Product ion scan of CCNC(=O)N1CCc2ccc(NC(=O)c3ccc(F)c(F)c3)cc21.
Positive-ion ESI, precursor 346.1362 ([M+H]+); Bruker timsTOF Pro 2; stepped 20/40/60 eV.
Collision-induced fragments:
strong (>30%): 113.0200 [C6H3F2+] 141.0151 [C7H3F2O+] 301.0789 [C16H11F2N2O2+]
medium (5-30%): 81.0450 [C4H5N2+] 118.0655 [C8H8N+] 123.0920 136.0761 162.0555 275.0995 [C15H13F2N2O+] 346.1365 [C18H18F2N3O2+]
